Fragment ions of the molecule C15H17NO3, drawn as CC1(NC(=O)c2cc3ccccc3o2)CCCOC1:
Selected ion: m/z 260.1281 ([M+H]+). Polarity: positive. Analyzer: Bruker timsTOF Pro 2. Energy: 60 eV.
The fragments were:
89.039 100
145.029 47
91.055 30
144.045 7
116.050 3
79.054 3
77.039 3
Collision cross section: 159.1
